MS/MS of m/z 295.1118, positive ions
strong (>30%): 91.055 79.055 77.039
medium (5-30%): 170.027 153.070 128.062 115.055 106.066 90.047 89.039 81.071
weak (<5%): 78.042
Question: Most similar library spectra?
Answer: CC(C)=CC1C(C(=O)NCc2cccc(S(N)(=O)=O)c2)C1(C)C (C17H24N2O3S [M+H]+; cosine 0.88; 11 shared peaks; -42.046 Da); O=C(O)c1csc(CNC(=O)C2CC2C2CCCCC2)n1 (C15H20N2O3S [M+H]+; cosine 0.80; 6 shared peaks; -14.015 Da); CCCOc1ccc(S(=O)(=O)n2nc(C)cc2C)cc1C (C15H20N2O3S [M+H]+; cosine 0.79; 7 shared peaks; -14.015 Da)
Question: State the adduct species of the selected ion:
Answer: [M+H]+
Question: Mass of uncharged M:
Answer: 294.1038
Question: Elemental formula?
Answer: C14H18N2O3S
Question: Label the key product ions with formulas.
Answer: 106.066 C7H8N+; 91.055 C7H7+; 81.071 C6H9+; 79.055 C6H7+; 77.039 C6H5+
Question: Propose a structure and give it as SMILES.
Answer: NS(=O)(=O)c1cccc(CNC(=O)CC2C=CCC2)c1
Question: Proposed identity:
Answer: 2-(cyclopent-2-en-1-yl)-N-[(3-sulfamoylphenyl)methyl]acetamide
Question: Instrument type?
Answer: Bruker timsTOF Pro 2
Question: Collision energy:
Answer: 60 eV
Question: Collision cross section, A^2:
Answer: 168.3
